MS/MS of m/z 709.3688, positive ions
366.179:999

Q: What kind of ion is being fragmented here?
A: [2M+Na]+
Q: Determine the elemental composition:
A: C19H25N3O3
Q: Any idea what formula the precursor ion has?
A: C38H50N6NaO6+
Q: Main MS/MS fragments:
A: 366.179 C19H25N3NaO3+
Q: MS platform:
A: Bruker timsTOF Pro 2
Q: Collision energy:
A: 20 eV
Q: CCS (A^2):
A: 261.3
